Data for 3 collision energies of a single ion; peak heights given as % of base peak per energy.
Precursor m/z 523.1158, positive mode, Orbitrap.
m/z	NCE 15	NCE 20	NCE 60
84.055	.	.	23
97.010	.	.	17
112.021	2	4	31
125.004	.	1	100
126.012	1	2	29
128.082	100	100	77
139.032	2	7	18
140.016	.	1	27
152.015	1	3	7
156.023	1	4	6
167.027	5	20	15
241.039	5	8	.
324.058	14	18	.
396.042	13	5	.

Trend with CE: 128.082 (C5H10N3O+) dominant early, 125.004 (C4H3N3S+) dominant late.
1. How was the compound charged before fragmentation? [M+H]+
2. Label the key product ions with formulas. 396.042 C14H14N5O5S2+; 324.058 C12H14N5O2S2+; 167.027 C7H7N2OS+; 140.016 C6H6NOS+; 128.082 C5H10N3O+; 126.012 C4H4N3S+; 125.004 C4H3N3S+; 112.021 C5H6NS+
3. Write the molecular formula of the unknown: C19H22N8O6S2
4. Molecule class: Lactams / Beta lactams
5. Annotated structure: N(C(=O)C(=NOC)c1csc(N)n1)C1C(=O)N2C(C(=O)O)=C(Cn3ccc(=N)n3CCO)CSC12
6. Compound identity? cefoselisum
